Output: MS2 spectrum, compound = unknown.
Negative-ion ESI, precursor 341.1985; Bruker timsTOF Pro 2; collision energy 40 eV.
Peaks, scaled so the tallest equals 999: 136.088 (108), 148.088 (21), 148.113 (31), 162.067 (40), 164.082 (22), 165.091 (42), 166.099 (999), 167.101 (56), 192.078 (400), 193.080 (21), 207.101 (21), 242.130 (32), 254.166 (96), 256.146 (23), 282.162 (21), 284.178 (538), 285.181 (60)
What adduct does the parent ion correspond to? [M-H]-. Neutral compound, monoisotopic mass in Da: 342.2056. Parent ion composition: C19H25N4O2-. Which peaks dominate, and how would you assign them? 284.178 C17H22N3O-, 242.130 C14H16N3O-, 192.078 C9H10N3O2-, 166.099 C8H12N3O-, 162.067 C8H8N3O-, 148.113 C10H14N-, 136.088 C7H10N3-. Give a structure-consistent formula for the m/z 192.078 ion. C9H10N3O2-. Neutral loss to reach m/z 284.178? C2H3NO. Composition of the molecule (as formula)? C19H26N4O2. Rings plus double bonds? 9. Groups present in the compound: amide; benzene ring. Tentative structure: CC(C)c1cccc(N(C)C(=O)Cc2nnc(C3CCOCC3)[nH]2)c1.
